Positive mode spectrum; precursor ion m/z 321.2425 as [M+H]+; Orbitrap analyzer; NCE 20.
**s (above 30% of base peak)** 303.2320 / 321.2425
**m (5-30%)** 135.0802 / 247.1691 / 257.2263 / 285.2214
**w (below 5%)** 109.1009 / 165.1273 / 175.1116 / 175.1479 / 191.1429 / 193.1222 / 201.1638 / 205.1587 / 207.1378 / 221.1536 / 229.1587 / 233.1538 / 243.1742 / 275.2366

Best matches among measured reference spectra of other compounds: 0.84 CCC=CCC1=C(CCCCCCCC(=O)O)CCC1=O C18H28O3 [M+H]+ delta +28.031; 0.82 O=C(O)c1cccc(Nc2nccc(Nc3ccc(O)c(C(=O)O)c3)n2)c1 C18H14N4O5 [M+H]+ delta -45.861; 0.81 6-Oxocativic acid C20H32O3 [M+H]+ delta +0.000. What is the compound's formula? C20H32O3. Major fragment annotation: 303.2320 C20H31O2+, 285.2214 C20H29O+, 257.2263 C19H29+, 247.1691 C16H23O2+, 135.0802 C9H11O+. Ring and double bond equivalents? 5. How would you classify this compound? Diterpenoids. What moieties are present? carboxylic acid, ketone. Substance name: DITERPENE DERIV 329. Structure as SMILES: C12(C)CCC(C)C(C)(CCC(C)CC(=O)O)C1CC(=O)C=C2C. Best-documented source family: Asteraceae.
